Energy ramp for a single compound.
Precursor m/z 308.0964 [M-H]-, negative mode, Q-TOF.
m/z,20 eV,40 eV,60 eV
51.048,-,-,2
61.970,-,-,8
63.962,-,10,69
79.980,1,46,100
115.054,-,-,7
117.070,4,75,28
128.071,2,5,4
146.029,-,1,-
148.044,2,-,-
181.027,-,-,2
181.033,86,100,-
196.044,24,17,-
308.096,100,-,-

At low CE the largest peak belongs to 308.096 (C15H18NO4S-); by high CE, 79.980 (H2NO2S-) is largest.
Formula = C15H19NO4S
Smiles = O=C(O)C(CC1CC1)NS(=O)(=O)C1CC1c1ccccc1
